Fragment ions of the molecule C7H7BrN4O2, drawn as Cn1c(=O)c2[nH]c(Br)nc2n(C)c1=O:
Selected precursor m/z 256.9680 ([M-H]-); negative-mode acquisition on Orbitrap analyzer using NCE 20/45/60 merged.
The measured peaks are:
               peak_mz relative abundance [%]
=============================================
                64.007                      2
                78.919                     42
               171.952                      5
               199.946                     22
               241.944                     30
               256.967                    100
